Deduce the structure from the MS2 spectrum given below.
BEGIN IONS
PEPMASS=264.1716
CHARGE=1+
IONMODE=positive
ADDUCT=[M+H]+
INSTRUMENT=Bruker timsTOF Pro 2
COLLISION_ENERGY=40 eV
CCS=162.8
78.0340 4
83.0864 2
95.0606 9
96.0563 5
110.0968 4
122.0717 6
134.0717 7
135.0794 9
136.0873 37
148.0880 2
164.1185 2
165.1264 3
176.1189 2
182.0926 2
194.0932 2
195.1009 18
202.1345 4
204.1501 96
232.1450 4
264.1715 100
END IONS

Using [M+H]+, the arithmetic 264.1716 - 1.0073 gives 263.1643 Da for M.
Entry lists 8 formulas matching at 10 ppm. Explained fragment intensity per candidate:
C11H22FN3O3 -0.7 ppm, 2%
C7H21N9S +1.0 ppm, 17%
C14H21N3O2 +3.6 ppm, 98%
C9H22ClN7 +6.8 ppm, 3%
C7H18FN9O +9.5 ppm, 62%
Record: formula C14H21N3O2; mass accuracy +3.6 ppm; RDBE 6; chosen by fragment support.
Candidate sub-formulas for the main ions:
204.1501 C12H18N3+, loss of C2H4O2
195.1009 C9H13N3O2+, loss of C5H9
136.0873 C7H10N3+, loss of C7H12O2
134.0717 C7H8N3+, loss of C7H14O2
122.0717 C6H8N3+, loss of C8H14O2
Fragment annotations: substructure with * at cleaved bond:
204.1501 *C1CCn2c(nnc2CC2CCCC2)C1
195.1009 *Cc1nnc2n1CCC(C(=O)OC)C2
136.0873 *Cc1nnc2n1CCC(*)C2
134.0717 *Cc1nnc2n1CCC(*)C2
Confirmed: COC(=O)C1CCn2c(CC3CCCC3)nnc2C1 (C14H21N3O2).
